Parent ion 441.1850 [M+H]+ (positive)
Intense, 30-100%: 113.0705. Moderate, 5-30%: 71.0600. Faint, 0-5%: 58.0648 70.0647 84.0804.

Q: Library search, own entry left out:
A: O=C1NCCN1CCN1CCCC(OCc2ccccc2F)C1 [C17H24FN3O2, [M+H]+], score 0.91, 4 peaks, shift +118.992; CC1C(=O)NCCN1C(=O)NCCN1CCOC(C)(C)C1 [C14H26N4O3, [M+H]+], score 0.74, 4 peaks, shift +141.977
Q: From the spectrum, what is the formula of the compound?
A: C24H26ClFN4O
Q: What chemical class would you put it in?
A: Substituted pyrroles
Q: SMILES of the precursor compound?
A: c1(C2CCN(CCN3CCNC3=O)CC2)cn(-c2ccc(F)cc2)c2ccc(Cl)cc12
Q: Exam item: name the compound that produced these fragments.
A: Sertindole
Q: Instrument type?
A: Orbitrap ID-X
Q: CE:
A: 45% (normalized)
